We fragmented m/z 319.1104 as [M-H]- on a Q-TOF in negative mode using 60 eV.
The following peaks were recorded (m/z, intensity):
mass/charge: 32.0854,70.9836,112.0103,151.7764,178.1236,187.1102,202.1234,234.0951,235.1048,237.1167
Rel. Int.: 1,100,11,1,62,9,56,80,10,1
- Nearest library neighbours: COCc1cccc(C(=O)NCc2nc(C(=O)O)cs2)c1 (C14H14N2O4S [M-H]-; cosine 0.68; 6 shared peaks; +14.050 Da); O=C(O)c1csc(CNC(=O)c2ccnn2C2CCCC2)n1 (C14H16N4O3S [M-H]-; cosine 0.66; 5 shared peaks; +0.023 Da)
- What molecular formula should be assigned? C16H20N2O3S
- Which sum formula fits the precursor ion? C16H19N2O3S-
- Peak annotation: 178.1236 C11H16NO-, 112.0103 C4H4N2S-
- DBE: 8
- Top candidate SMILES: O=C(O)c1csc(CNC(=O)C23CC4CC(CC(C4)C2)C3)n1
